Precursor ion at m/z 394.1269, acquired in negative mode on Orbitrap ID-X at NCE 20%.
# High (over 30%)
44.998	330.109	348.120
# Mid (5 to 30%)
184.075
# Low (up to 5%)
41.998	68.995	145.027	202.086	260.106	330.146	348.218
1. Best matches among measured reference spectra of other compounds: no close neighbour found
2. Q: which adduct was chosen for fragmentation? [M+HCOO]-
3. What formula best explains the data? C19H18F3NO2
4. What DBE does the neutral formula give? 10
5. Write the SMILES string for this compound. O=C(NCC1(O)CCc2ccccc2C1)c1ccccc1C(F)(F)F
